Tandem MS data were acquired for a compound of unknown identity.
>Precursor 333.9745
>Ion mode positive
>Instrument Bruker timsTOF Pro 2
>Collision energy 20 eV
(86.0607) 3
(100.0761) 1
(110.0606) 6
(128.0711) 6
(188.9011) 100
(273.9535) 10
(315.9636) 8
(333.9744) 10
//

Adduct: [M+H]+
Neutral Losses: H2O (water) to 315.9636, C2H4O2 (acetic acid) to 273.9535
Formula: C11H12BrNO4S
Smiles: O=C(O)CC1CN(C(=O)c2sccc2Br)CCO1
